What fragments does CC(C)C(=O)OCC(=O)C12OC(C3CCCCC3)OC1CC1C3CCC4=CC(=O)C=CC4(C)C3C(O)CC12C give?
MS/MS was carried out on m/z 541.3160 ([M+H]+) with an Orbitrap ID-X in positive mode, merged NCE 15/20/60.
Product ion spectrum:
83.085 (623, C6H11+), 95.085 (295, C7H11+), 121.064 (574, C8H9O+), 147.080 (999, C10H11O+), 171.080 (449, C12H11O+), 173.096 (496, C12H13O+), 263.142 (214, C19H19O+), 277.159 (246, C20H21O+), 295.169 (338, C20H23O2+), 305.153 (560, C21H21O2+), 323.164 (765, C21H23O3+), 523.305 (647, C32H43O6+)
